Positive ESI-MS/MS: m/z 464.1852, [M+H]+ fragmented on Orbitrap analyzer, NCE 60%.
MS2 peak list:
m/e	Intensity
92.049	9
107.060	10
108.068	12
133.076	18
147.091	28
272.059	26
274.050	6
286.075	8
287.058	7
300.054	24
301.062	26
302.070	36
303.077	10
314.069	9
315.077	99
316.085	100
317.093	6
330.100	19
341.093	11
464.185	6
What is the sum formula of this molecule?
C25H26ClN5O2
Deduced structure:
c1(N2CCC(NCc3ccncc3)C2)ccn2cc(-c3cc(Cl)c(OC)cc3OC)nc2c1
